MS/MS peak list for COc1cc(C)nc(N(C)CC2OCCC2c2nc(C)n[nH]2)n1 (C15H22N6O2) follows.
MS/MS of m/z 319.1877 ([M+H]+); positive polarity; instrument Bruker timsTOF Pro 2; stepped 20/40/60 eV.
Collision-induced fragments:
96.057: I = 3, 110.072: I = 3, 122.072: I = 6, 123.070: I = 5, 124.088: I = 13
136.088: I = 7, 138.103: I = 8, 148.088: I = 2, 154.099: I = 13, 166.099: I = 39
178.099: I = 6, 319.190: I = 100
